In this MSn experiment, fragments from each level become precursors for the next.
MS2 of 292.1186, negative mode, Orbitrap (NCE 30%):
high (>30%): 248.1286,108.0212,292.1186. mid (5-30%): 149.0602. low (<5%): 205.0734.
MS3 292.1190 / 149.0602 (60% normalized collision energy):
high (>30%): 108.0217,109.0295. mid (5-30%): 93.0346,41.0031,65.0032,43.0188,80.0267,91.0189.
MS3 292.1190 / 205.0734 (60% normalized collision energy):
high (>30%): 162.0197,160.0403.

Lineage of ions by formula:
C15H18NO5-, minus C6H9NO3 gives C9H9O2-
C15H18NO5-, minus C4H7O2 gives C11H11NO3-
{"adduct": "[M-H]-", "formula": "C15H19NO5", "smiles": "c12ccc(C(=O)NC(C(=O)O)C(C)C)cc1OCCCO2"}
